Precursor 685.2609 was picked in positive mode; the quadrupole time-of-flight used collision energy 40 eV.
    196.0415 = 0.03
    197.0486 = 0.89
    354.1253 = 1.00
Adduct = [2M+Na]+
Neutral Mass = 331.1354
Formula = C17H21N3O2S
Groups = amide, benzene ring, pyrazole
Name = N-cyclopentyl-2-{[4-(1H-pyrazol-1-yl)phenyl]methanesulfinyl}acetamide
Smiles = O=C(CS(=O)Cc1ccc(-n2cccn2)cc1)NC1CCCC1
